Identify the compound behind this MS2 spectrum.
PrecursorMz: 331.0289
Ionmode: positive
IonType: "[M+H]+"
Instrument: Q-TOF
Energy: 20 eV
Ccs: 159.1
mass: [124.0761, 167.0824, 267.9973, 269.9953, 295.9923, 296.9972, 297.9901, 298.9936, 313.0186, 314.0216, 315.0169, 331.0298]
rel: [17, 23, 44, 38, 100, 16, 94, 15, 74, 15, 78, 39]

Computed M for [M+H]+: 331.0289 - 1.0073 = 330.0216
Allowing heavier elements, C12H15BrN2O4 fits at +0.3 ppm (RDBE 6).
The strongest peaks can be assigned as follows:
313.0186 C12H14BrN2O3+, loss of water (H2O)
295.9923 C12H11BrNO3+, loss of H5NO
267.9973 C11H11BrNO2+, loss of CH5NO2
167.0824 C8H11N2O2+, loss of C4H5BrO2
124.0761 C7H10NO+, loss of C5H6BrNO3
Solution: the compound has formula C12H15BrN2O4 and SMILES NC(=O)CC1(O)CCCN(C(=O)c2occc2Br)C1.
